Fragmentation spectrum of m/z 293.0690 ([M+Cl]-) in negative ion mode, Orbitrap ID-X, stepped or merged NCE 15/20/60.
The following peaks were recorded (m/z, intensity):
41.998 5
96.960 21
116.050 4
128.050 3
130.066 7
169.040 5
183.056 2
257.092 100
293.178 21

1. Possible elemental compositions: C9H15ClN6O (0.0 ppm), C7H11FN8O2 (+2.7 ppm), C14H14N2O3 (-3.3 ppm); 11 CHNOPSFCl formulas within 5 ppm
2. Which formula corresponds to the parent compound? C14H14N2O3
3. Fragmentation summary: 257.092 C14H13N2O3-; 169.040 C10H5N2O-; 130.066 C9H8N-; 116.050 C8H6N-; 41.998 CNO-
4. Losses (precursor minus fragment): ClH (hydrogen chloride) to 257.092
5. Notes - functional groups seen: carboxylic acid; amide; benzene ring; indole
6. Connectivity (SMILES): Cn1cc(C(=O)NC2(C(=O)O)CC2)c2ccccc21
